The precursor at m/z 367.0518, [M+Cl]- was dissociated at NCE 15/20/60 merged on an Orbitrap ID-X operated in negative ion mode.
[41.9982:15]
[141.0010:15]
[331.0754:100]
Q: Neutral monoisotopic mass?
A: 332.0831
Q: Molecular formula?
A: C16H16N2O4S
Q: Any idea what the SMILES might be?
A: O=C(NOCc1cccnc1)C1CCS(=O)(=O)c2ccccc21
